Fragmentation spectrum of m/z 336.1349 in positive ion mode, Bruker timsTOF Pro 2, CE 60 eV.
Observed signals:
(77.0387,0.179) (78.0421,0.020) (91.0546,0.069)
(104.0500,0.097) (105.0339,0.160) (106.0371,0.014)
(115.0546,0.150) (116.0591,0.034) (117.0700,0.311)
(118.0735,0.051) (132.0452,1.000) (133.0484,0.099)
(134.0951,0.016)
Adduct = [M+H]+
Candidate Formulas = C19H17N3O3 (+1.9 ppm), C9H24ClFN5O3P (-3.9 ppm), C13H25ClF3NOS (-6.3 ppm); 59 CHNOPSFCl formulas within 10 ppm
Formula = C19H17N3O3
Fragments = 132.0452 C8H6NO+; 117.0700 C9H9+; 77.0387 C6H5+
Diagnostic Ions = 91.0546 = benzyl/tropylium, 77.0387 = phenyl
Smiles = CC1c2ccccc2CN1C(=O)Cn1c(=O)[nH]c(=O)c2ccccc21
